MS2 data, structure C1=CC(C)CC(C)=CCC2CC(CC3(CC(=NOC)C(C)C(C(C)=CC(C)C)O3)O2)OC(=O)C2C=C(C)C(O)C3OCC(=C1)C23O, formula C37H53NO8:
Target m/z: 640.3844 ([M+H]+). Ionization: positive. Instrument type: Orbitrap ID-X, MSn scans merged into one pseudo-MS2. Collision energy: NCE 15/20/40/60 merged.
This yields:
# m/z	I
79.054	0.15
81.069	0.14
91.054	0.15
98.060	0.27
105.070	0.18
107.085	0.17
108.081	0.14
143.085	0.18
148.112	0.42
149.120	0.23
164.143	1.00
165.070	0.44
166.159	0.52
171.117	0.15
199.111	0.44
218.154	0.27
